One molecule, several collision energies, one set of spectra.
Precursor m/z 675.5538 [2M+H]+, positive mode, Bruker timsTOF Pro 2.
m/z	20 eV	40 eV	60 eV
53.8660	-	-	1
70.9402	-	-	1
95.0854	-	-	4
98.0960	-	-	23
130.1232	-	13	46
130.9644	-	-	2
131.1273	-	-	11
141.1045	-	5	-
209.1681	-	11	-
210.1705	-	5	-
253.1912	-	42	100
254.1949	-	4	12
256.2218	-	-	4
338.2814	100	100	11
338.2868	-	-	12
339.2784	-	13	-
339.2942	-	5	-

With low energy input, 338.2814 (C19H36N3O2+) is the prominent product ion; with high energy input, 253.1912 (C14H25N2O2+) is.
1. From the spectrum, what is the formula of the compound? C19H35N3O2
2. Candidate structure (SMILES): O=C(NC1CCC(N2CCCCC2)CC1)NC1CCCCC1CO
